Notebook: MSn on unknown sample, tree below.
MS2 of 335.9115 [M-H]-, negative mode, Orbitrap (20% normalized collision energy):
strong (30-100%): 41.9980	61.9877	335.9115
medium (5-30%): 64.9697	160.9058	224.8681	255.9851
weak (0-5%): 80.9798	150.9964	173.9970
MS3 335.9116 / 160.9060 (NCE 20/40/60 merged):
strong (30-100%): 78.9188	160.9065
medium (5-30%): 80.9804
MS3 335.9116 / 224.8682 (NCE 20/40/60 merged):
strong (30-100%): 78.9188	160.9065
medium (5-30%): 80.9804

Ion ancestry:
C8H7BrN3O3S2-, minus C4H5N3O3S gives C4H2BrS-
C8H7BrN3O3S2-, minus C4H5N3O gives C4H2BrO2S2-
Molecular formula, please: C8H8BrN3O3S2
Enter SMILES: O=S(=O)(NCc1nc(C)no1)c1ccc(Br)s1
